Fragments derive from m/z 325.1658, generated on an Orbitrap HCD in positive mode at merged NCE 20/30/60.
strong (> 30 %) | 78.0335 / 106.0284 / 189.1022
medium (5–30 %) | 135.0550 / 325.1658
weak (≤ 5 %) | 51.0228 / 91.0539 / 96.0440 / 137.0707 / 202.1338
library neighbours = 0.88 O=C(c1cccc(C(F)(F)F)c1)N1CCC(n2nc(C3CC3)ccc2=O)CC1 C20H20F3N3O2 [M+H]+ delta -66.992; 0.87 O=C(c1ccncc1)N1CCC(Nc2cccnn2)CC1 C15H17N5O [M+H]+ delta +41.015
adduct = [M+H]+
candidate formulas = C18H20N4O2 (-0.3 ppm), C11H20N10S (-2.4 ppm), C17H24O6 (+3.8 ppm), C11H17FN10O (+4.4 ppm); 18 CHNOPSFCl formulas within 5 ppm
formula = C18H20N4O2
fragments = 202.1338 C12H16N3+; 189.1022 C11H13N2O+; 135.0550 C7H7N2O+; 106.0284 C6H4NO+; 78.0335 C5H4N+
